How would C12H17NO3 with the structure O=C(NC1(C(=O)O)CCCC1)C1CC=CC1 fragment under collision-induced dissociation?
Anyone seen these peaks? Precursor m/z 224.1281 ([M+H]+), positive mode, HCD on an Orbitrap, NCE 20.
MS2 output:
mz,intensity,formula
67.0539,73,C5H7+
84.0804,95,C5H10N+
95.0489,15,C6H7O+
130.0861,100,C6H12NO2+
178.1228,21,C11H16NO+
180.1384,19,C11H18NO+
224.1285,14,C12H18NO3+
